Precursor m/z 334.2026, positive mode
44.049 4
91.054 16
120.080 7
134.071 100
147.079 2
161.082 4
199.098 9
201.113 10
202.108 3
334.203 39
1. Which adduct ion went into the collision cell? [M+H]+
2. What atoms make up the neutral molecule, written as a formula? C20H23N5
3. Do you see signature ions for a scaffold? 91.054 = benzyl/tropylium
4. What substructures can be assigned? tertiary amine; benzene ring; pyrrolidine; pyrimidine
5. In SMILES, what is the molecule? Cc1cc2ncnc(N3CC4CN(Cc5ccccc5)CC4C3)c2[nH]1
6. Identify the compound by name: 2-benzyl-5-{6-methyl-5H-pyrrolo[3,2-d]pyrimidin-4-yl}-octahydropyrrolo[3,4-c]pyrrole
7. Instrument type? Orbitrap ID-X
8. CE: NCE 45%
